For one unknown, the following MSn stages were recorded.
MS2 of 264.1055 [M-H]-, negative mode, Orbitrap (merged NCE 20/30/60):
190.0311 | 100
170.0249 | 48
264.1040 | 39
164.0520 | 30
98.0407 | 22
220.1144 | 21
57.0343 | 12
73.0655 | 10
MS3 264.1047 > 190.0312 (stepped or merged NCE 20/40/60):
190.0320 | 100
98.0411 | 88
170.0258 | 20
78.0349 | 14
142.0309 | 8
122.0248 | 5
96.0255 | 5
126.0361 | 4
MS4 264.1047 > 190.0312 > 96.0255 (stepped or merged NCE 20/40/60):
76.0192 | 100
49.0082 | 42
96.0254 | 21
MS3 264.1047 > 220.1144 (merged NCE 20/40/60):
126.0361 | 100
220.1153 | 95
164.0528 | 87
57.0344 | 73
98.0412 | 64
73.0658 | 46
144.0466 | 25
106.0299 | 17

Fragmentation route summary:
C11H16F2NO4- -(CO2)-> C10H16F2NO2-
{"formula": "C11H17F2NO4", "smiles": "CC(C)(C)OC(=O)N1CCC(F)(F)CC1C(=O)O"}
